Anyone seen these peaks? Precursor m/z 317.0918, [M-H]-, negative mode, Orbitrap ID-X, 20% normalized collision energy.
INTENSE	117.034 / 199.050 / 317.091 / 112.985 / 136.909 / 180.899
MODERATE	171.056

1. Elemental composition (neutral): C19H14N2O3
2. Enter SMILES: O=C(NCc1cncc(-c2ccoc2)c1)c1cc2ccccc2o1
